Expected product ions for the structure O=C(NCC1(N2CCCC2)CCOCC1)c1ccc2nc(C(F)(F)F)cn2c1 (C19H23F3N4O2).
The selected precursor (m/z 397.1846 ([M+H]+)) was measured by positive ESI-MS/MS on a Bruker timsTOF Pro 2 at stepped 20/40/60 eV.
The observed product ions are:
397.1855 100 C19H24F3N4O2+
213.0276 54 C9H4F3N2O+
326.1119 17 C15H15F3N3O2+
185.0328 17 C8H4F3N2+
97.0654 12 C6H9O+
72.0817 7 C4H10N+
296.1014 6 C14H13F3N3O+
230.0540 2 C9H7F3N3O+
Ion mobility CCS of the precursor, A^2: 197.7
